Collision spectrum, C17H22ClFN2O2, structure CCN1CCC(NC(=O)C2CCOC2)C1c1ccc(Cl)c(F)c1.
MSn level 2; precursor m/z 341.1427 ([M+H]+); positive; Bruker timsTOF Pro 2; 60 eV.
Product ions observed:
masses = [226.080, 198.042, 197.039, 196.033, 176.087, 163.079, 162.071, 161.064, 146.053, 143.006, 134.053, 133.045]
heights = [0.37, 0.44, 0.41, 0.38, 0.48, 0.36, 0.40, 0.41, 1.00, 0.43, 0.93, 0.55]
CCS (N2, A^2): 181.5
